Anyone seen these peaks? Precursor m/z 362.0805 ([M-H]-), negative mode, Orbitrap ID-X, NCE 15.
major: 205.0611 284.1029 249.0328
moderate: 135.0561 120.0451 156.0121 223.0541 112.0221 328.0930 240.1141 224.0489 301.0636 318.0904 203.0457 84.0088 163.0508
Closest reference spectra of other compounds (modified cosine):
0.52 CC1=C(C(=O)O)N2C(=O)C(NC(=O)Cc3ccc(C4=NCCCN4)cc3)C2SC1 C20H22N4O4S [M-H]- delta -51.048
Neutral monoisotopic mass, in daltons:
363.0889
Formula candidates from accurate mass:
C9H11F6N7O2 (-0.2 ppm), C10H22ClN3O7S (+3.0 ppm), C16H17N3O5S (-3.1 ppm); 55 CHNOPSFCl formulas within 5 ppm
Give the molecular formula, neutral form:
C16H17N3O5S
Functional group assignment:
carboxylic acid, amide, lactam, phenol, primary amine, thioether, benzene ring
Translate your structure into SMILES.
CC1=C(C(=O)O)N2C(=O)C(NC(=O)C(N)c3ccc(O)cc3)C2SC1
Common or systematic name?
cefadroxil
